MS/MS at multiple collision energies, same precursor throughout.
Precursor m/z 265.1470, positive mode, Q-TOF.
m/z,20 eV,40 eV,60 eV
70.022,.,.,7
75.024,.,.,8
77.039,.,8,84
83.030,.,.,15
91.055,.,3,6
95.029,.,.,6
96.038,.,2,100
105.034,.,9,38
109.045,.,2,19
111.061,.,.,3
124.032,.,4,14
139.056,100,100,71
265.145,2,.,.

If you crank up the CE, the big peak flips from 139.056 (C8H8FO+) to 96.038 (C6H5F+).
1. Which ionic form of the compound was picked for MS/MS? [M+H]+
2. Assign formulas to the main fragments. 139.056 C8H8FO+, 109.045 C7H6F+, 105.034 C7H5O+, 96.038 C6H5F+, 83.030 C5H4F+
3. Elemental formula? C13H17FN4O
4. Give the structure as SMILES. CN(Cc1ccc(OC)c(F)c1)Cc1cn(C)nn1
